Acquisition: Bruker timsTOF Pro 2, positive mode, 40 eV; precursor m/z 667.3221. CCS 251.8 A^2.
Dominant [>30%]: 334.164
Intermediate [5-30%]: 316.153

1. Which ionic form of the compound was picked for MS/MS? [2M+H]+
2. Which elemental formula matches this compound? C18H23NO5
3. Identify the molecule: (1R,2S,3R)-5-(2-methyl-2-phenylmorpholine-4-carbonyl)cyclohex-4-ene-1,2,3-triol
4. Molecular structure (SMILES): CC1(c2ccccc2)CN(C(=O)C2=CC(O)C(O)C(O)C2)CCO1
